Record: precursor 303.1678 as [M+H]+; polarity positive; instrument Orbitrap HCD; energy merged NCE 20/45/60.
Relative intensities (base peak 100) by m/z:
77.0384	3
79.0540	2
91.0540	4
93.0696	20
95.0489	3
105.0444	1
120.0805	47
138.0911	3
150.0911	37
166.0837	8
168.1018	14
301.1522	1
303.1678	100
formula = C15H21F3N2O
smiles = COc1c(C)cnc(CN2CCC(C(F)(F)F)CC2)c1C
